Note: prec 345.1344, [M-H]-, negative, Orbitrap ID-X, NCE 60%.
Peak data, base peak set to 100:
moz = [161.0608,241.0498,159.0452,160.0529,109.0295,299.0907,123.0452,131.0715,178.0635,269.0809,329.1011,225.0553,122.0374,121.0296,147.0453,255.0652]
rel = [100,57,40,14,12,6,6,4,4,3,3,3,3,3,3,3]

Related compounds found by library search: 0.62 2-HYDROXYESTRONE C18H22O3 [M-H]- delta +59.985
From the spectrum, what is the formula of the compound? C19H22O6
Which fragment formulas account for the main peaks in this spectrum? 161.0608 C10H9O2-, 160.0529 C10H8O2-, 159.0452 C10H7O2-, 123.0452 C7H7O2-, 109.0295 C6H5O2-
What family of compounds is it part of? Furanoid lignans / Tetrahydrofuran lignans
npclassifier: Shikimates and Phenylpropanoids; Lignans; Furanoid lignans
Translate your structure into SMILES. COc1cc(CC2COC(c3ccc(O)c(O)c3)C2CO)ccc1O
What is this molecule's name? Taxiresinol
It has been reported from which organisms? Taxus wallichiana, Taxus cuspidata, Taxus baccata
